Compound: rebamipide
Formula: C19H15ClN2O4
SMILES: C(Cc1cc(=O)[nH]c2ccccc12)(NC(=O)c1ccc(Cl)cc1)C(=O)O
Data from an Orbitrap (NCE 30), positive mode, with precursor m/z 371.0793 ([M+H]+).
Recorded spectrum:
| m/z | rel. int. | ion |
|---|---|---|
| 138.994 | 57 | C7H4ClO+ |
| 156.021 | 3 | C7H7ClNO+ |
| 170.060 | 4 | C11H8NO+ |
| 172.076 | 3 | C11H10NO+ |
| 187.087 | 3 | C11H11N2O+ |
| 216.066 | 100 | C12H10NO3+ |
